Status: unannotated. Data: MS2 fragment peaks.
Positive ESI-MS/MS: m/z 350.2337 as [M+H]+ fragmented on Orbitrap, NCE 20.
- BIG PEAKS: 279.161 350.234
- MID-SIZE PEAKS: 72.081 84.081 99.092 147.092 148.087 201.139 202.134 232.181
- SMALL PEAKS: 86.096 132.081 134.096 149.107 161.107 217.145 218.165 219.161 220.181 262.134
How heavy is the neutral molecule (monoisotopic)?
349.2266
Give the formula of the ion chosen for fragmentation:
C21H28N5+
Fragment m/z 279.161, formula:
C17H19N4+
Lost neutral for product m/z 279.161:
C4H9N
Chemical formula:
C21H27N5
Anyone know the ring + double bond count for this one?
11
What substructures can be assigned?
primary amine, tertiary amine, benzene ring, pyridine, imidazole
Molecular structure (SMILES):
NCCCCN(Cc1nc2ccccc2[nH]1)C1CCCc2cccnc21
